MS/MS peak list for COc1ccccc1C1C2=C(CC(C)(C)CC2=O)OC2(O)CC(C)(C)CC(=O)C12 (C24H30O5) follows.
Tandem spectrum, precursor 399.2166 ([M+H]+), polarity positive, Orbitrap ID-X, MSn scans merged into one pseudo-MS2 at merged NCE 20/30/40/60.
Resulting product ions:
      M/Z rel. int.       Ion
   43.018        16    C2H3O+
   51.023        12     C4H3+
   55.054         6     C4H7+
   59.049         4    C3H7O+
   67.018         5    C4H3O+
   71.013         4   C3H3O2+
   77.038        17     C6H5+
   79.054        10     C6H7+
   83.049        10    C5H7O+
   85.028        16   C4H5O2+
   95.049        10    C6H7O+
  105.070         4     C8H9+
  107.049        42    C7H7O+
  128.062         4    C10H8+
  141.091       100  C8H13O2+
  159.080        11  C11H11O+
  161.060         5  C10H9O2+
  199.111         4  C14H15O+
  259.133        52 C16H19O3+
  291.159         4 C17H23O4+
